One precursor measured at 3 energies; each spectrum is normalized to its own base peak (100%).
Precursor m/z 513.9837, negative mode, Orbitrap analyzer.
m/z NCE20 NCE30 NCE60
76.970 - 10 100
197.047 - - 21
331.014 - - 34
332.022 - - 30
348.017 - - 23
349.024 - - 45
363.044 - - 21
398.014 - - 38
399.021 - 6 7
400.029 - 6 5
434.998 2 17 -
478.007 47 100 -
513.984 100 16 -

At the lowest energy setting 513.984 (C20H12Cl2F2N3O5S-) is the base peak; at the highest, 76.970 (CHO2S-) is.
1. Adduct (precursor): [M-H]-
2. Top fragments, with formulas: 478.007 C20H11ClF2N3O5S-, 76.970 CHO2S-
3. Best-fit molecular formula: C20H13Cl2F2N3O5S
4. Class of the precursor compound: Benzofurans / Dibenzofurans
5. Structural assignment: CS(=O)(=O)Nc1ccc2oc3c(OC(F)F)ccc(C(=O)Nc4c(Cl)cncc4Cl)c3c2c1
6. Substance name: Oglemilast
